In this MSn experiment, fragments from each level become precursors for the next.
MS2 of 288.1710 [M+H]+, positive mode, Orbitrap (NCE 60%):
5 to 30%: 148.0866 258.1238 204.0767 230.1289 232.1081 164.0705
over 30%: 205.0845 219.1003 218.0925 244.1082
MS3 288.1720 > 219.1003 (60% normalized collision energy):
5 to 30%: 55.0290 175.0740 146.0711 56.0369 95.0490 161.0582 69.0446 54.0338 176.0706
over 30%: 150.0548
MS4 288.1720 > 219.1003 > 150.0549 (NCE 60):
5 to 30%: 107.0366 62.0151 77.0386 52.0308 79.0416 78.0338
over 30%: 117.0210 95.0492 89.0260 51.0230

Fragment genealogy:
C16H22N3O2+ -(C5H9)-> C11H13N3O2+
Formula: C16H21N3O2. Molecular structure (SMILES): COc1ccc(-c2nnc3n2CCCCCC3)c(OC)c1.
